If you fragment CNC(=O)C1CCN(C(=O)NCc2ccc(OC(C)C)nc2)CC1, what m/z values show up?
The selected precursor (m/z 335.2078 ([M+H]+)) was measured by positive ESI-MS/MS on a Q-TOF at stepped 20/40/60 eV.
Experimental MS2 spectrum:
- Short: 133.040 [C7H5N2O+]; 293.161 [C14H21N4O3+]
- Medium: 80.050 [C5H6N+]; 84.082 [C5H10N+]; 126.092 [C7H12NO+]; 151.051 [C7H7N2O2+]; 335.208 [C17H27N4O3+]
- Tall: 108.045 [C6H6NO+]; 112.076 [C6H10NO+]; 150.092 [C9H12NO+]; 169.098 [C8H13N2O2+]; 186.124 [C8H16N3O2+]
CCS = 177.1
